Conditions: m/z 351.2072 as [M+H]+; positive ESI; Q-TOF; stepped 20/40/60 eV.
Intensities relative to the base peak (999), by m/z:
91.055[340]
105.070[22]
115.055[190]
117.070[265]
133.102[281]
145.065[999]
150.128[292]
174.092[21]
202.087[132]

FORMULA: C22H26N2O2
SMILES: CC(NC(=O)CNC(=O)c1ccc2c(c1)CCC2)C(C)c1ccccc1
